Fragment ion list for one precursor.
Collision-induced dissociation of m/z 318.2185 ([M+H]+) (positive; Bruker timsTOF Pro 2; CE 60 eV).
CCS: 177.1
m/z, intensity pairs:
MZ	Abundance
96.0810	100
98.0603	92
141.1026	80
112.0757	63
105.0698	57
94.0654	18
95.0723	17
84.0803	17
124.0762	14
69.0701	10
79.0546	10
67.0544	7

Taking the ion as [M+H]+, the neutral mass is 318.2185 - 1.0073 = 317.2112 Da.
The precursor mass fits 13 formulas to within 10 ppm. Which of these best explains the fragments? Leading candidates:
C15H28FN3O3 -0.8 ppm, 88%
C16H32NO3P -2.4 ppm, 72%
C18H27N3O2 +2.8 ppm, 100%
C11H24FN9O +7.7 ppm, 100%
C15H31N3O2S -7.8 ppm, 88%
Result: C18H27N3O2 (+2.8 ppm, RDBE 7). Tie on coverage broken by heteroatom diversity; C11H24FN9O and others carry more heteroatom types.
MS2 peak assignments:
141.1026 C7H13N2O+, loss of C11H15NO
112.0757 C6H10NO+, loss of C12H18N2O
105.0698 C8H9+, loss of C10H19N3O2
98.0603 C5H8NO+, loss of C13H20N2O
96.0810 C6H10N+, loss of C12H18N2O2
Proposed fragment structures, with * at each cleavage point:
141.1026 *CN1CCC(C(N)=O)CC1
105.0698 *Cc1ccccc1C
96.0810 *CN1CCC(*)CC1
Our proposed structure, Cc1ccccc1CC(C)NC(=O)CN1CCC(C(N)=O)CC1, matches the formula C18H27N3O2.
